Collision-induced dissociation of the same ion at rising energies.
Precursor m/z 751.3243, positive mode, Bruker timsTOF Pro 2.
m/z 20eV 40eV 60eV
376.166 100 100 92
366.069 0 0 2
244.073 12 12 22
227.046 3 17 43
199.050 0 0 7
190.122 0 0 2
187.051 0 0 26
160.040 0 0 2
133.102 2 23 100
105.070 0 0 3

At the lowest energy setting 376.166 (C22H22N3O3+) is the base peak; at the highest, 133.102 (C10H13+) is.
adduct	[2M+H]+
fragments	376.166 C22H22N3O3+, 244.073 C12H10N3O3+, 227.046 C12H7N2O3+, 187.051 C10H7N2O2+, 133.102 C10H13+
formula	C22H21N3O3
smiles	Cc1ccc(C)c(C(C)NC(=O)Cn2cnc3c(oc4ccccc43)c2=O)c1
